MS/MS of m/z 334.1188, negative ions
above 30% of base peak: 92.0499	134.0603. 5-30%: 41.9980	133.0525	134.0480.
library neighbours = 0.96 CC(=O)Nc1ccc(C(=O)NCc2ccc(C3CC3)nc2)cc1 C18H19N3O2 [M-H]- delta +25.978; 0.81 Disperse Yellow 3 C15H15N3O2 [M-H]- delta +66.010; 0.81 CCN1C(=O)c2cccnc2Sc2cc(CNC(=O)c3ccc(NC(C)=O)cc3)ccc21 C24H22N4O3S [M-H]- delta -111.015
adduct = [M-H]-
neutral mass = 335.1270
formula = C19H17N3O3
diagnostic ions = 41.9980 = cyanate
smiles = CC(=O)Nc1ccc(C(=O)NCc2cncc(-c3ccco3)c2)cc1
instrument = Orbitrap ID-X
collision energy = NCE 60
